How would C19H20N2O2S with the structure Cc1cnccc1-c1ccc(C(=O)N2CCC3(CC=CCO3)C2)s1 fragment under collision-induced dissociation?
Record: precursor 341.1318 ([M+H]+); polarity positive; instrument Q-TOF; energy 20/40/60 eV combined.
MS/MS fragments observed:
341.1336:100[C19H21N2O2S+] 287.0866:91[C15H15N2O2S+] 231.0596:40[C12H11N2OS+] 175.0458:23[C10H9NS+] 176.0534:10[C10H10NS+] 118.0660:8[C8H8N+] 174.0381:3[C10H8NS+] 130.0659:2[C9H8N+]
